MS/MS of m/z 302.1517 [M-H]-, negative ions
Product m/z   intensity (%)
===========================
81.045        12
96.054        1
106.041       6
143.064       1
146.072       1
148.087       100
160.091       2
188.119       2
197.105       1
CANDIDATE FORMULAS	C16H21N3O3 (+2.3 ppm), C11H22ClN7O (+5.1 ppm), C10H23F2N3O5 (-5.3 ppm), C10H22N7O2P (+5.7 ppm); 20 CHNOPSFCl formulas within 10 ppm
FORMULA	C16H21N3O3
FRAGMENTS	148.087 C8H10N3-, 106.041 C5H4N3-
RDBE	8
SMILES	c1c(C)nc(C2CC2)nc1N1CC2COCCC2(C(=O)O)C1
INSTRUMENT	Bruker timsTOF Pro 2
COLLISION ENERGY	60 eV
CCS	206.0
